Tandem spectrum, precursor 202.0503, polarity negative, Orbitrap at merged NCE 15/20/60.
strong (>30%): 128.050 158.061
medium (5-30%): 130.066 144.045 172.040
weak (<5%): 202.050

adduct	[M-H]-
formula	C11H9NO3
smiles	c1nc2ccccc2c(OC)c1C(=O)O
